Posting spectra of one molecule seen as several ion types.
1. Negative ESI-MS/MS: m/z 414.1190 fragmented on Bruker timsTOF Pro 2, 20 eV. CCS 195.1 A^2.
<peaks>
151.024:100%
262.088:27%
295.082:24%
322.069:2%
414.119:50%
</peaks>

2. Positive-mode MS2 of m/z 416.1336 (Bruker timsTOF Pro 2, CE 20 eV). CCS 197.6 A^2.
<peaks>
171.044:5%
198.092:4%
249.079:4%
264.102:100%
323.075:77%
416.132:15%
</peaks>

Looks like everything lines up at 415.1263 from 414.1190 as [M-H]-, 415.1263 from 416.1336 as [M+H]+ neutral.
Formula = C20H16F3N5O2
Fragments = from the [M+H]+ precursor, 323.075 C14H10F3N4O2+, 264.102 C17H14NO2+, 171.044 C11H7O2+
Name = 7-(3-hydroxyphenyl)-5-methyl-N-phenyl-2-(trifluoromethyl)-4H,7H-[1,2,4]triazolo[1,5-a]pyrimidine-6-carboxamide
Smiles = CC1=C(C(=O)Nc2ccccc2)C(c2cccc(O)c2)n2nc(C(F)(F)F)nc2N1
